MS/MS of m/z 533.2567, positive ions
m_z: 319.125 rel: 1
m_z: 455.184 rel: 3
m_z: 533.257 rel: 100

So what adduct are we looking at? [M+Na]+
Neutral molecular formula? C23H42O12
What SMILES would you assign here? C(OC(=O)C(O)C(C)CC)(C(=O)OC(C(=O)OCC(O)C(O)C(O)C(O)CO)C(C)CC)C(C)C
Instrument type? Orbitrap ID-X
CE: 20% (normalized)
